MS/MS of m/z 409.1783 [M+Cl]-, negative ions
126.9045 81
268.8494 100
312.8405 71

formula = C22H30O5
instrument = Orbitrap ID-X
collision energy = NCE 30
